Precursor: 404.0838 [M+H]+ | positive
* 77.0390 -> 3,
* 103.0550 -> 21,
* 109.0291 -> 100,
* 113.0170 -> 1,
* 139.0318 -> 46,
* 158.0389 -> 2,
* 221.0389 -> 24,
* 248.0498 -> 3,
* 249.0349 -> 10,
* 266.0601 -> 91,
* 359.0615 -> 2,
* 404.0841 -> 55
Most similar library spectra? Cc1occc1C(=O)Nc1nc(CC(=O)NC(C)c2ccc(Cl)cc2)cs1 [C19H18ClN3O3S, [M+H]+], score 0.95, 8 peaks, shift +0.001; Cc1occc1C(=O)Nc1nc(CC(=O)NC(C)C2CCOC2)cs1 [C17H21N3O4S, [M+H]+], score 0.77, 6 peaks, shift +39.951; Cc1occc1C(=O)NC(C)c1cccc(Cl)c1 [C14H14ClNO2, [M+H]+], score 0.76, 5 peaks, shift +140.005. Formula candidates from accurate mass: C19H18ClN3O3S (+1.9 ppm), C23H15FNO3P (-2.1 ppm), C12H17F3N3O7P (+2.2 ppm), C15H17ClF2N5O2P (-2.8 ppm), C13H20ClF2N3O5S (-3.7 ppm); 203 CHNOPSFCl formulas within 10 ppm. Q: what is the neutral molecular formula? C19H18ClN3O3S. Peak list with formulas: 139.0318 C6H7N2S+; 109.0291 C6H5O2+; 103.0550 C8H7+. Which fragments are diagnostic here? 77.0390 = phenyl. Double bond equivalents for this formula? 12. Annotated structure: Cc1occc1C(=O)Nc1nc(CC(=O)NC(C)c2cccc(Cl)c2)cs1. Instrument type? Bruker timsTOF Pro 2. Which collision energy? stepped 20/40/60 eV. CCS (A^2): 199.9.
